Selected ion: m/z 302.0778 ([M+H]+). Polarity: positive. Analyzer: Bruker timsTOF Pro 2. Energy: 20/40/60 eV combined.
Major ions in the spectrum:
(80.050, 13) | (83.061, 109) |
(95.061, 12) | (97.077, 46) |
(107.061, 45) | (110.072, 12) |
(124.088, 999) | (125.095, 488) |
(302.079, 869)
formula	C12H13F2N3O2S
smiles	Cc1nn(C)c(NS(=O)(=O)c2cccc(F)c2F)c1C
